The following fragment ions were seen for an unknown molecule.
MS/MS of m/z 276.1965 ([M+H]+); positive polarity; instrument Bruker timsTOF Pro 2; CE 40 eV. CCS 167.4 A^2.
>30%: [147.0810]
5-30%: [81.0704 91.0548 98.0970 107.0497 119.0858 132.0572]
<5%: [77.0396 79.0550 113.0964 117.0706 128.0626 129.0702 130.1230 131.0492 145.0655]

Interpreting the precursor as [M+H]+ gives M = 276.1965 - 1.0073, i.e. 275.1892 Da.
Mass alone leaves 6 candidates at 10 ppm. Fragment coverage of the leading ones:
C17H25NO2 +2.5 ppm, 100%
C12H26ClN5 +5.6 ppm, 78%
C10H22FN7O +8.1 ppm, 18%
Most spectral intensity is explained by C17H25NO2; it sits at +2.5 ppm with RDBE 6.
MS2 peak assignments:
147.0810 C10H11O+, loss of C7H15NO
132.0572 C9H8O+, loss of C8H18NO
119.0858 C9H11+, loss of C8H15NO2
107.0497 C7H7O+, loss of C10H19NO
98.0970 C6H12N+, loss of C11H14O2
91.0548 C7H7+, loss of C10H19NO2; benzyl/tropylium
81.0704 C6H9+, loss of C11H17NO2
Matched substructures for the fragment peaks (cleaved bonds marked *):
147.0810 *C1CCCc2c(O)cccc21
132.0572 *CCCc1c(*)cccc1O
107.0497 *Cc1c(*)cccc1O
98.0970 *NC1CCCC(*)C1
Taken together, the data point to COC1CCCC(NC2CCCc3c(O)cccc32)C1 (C17H25NO2).
